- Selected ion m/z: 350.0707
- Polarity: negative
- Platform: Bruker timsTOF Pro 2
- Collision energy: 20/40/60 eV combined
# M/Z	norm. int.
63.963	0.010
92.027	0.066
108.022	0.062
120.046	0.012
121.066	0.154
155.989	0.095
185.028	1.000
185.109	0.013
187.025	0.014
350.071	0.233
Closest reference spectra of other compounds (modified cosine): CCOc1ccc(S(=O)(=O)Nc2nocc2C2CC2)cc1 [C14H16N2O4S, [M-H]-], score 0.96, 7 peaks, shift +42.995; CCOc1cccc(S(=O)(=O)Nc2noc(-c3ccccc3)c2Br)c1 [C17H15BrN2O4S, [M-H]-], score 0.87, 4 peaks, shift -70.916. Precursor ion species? [M-H]-. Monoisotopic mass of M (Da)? 351.0777. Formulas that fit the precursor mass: C16H17NO6S (+0.9 ppm), C14H15Cl2N7 (+3.9 ppm), C25H9N3 (-4.8 ppm); 102 CHNOPSFCl formulas within 10 ppm. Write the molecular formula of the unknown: C16H17NO6S. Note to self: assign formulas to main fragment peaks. 185.028 C8H9O3S-, 155.989 C6H4O3S-, 121.066 C8H9O-. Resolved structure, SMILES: CCOc1ccc(S(=O)(=O)Nc2ccc(OCC(=O)O)cc2)cc1. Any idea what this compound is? 2-[4-(4-ethoxybenzenesulfonamido)phenoxy]acetic acid.
